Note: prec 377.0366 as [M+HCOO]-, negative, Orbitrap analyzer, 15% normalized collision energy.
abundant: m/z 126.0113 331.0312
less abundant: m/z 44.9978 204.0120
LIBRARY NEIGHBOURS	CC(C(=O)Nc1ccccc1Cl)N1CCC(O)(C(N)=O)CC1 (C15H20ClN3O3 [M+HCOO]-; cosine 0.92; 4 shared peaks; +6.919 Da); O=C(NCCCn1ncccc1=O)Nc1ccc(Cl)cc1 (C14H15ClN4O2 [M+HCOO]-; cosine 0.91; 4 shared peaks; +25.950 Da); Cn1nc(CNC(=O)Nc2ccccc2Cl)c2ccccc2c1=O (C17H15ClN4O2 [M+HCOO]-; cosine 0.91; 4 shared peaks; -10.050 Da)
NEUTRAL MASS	332.0386
FORMULA	C16H13ClN2O2S
PRECURSOR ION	C17H14ClN2O4S-
FRAGMENTS	331.0312 C16H12ClN2O2S-, 204.0120 C10H6NO2S-, 126.0113 C6H5ClN-
NEUTRAL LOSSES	CH2O2 (formic acid from the adduct) to 331.0312
SMILES	O=C(NCc1cc(-c2ccco2)cs1)Nc1ccccc1Cl
